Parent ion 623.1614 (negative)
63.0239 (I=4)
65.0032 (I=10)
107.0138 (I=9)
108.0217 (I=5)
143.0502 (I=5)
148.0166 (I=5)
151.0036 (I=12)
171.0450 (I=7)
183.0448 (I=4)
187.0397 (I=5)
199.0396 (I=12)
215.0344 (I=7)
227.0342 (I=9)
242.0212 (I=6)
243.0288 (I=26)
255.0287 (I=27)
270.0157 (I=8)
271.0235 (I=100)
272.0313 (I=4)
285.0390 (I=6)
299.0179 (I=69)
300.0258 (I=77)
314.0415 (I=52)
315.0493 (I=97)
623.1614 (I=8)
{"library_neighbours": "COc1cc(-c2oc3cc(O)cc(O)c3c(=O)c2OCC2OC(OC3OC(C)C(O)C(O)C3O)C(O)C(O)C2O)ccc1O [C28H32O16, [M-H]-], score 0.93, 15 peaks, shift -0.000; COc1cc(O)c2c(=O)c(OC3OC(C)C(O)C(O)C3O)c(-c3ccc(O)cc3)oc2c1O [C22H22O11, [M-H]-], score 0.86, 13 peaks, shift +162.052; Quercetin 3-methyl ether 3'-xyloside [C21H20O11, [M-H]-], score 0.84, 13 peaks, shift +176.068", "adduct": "[M-H]-", "formula": "C28H32O16", "diagnostic_ions": "151.0036 = flavonoid A-ring RDA ion (1,3A-)", "np_class": "Shikimates and Phenylpropanoids; Flavonoids", "smiles": "COc1cc(-c2oc3cc(O)cc(O)c3c(=O)c2OC2OC(COC3OC(C)C(O)C(O)C3O)C(O)C(O)C2O)ccc1O", "reported_from": "Calendula officinalis, Ginkgo biloba, Artemisia capillaris, Nitraria retusa, among others", "instrument": "Orbitrap ID-X, MSn scans merged into one pseudo-MS2", "collision_energy": "stepped or merged NCE 20/40/45/60"}
